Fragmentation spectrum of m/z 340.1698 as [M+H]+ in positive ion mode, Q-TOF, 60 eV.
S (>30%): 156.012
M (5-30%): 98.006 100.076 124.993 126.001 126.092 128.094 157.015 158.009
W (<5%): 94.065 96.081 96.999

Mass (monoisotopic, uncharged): 339.1617. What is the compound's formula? C16H25N3O3S. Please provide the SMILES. CCC1CN(C(=O)c2csc(COC)n2)CC1N1CCOCC1.
